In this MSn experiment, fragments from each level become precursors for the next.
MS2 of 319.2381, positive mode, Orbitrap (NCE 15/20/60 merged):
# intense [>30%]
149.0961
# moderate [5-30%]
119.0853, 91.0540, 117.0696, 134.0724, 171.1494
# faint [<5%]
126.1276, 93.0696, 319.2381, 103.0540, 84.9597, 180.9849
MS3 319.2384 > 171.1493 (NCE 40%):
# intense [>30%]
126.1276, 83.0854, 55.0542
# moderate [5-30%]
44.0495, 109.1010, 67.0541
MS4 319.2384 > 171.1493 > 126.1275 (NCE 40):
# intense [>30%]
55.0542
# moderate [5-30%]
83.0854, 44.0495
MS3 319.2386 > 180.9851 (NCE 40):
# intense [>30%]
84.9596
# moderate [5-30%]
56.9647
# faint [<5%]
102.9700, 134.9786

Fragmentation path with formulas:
C19H31N2O2+ -(C10H12O)-> C9H19N2O+ -(CH3NO)-> C8H16N+
adduct: [M+H]+
formula: C19H30N2O2
smiles: COc1ccc(C)cc1C(C)NC(=O)C(N)CC1CCCCC1
